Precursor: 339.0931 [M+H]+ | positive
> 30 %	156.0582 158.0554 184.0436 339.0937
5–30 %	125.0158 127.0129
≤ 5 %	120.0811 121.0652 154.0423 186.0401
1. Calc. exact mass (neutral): 338.0856
2. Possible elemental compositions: C16H19ClN2O2S (+0.7 ppm), C11H22ClF3N2S2 (-2.0 ppm), C12H18O11 (+2.7 ppm), C11H20Cl2N6S (+3.3 ppm), C8H15ClF4N6O2 (-6.8 ppm); 102 CHNOPSFCl formulas within 10 ppm
3. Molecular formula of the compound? C16H19ClN2O2S
4. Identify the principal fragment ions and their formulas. 184.0436 C8H10NO2S+; 156.0582 C8H11ClN+; 154.0423 C8H9ClN+; 125.0158 C7H6Cl+; 120.0811 C8H10N+
5. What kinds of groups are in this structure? tertiary amine, sulfonamide, benzene ring, aryl chloride
6. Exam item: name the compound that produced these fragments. 4-(1-{[(2-chlorophenyl)methyl](methyl)amino}ethyl)benzene-1-sulfonamide
7. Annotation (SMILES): CC(c1ccc(S(N)(=O)=O)cc1)N(C)Cc1ccccc1Cl
8. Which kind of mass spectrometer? Bruker timsTOF Pro 2
9. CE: 20 eV
10. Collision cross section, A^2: 179.0
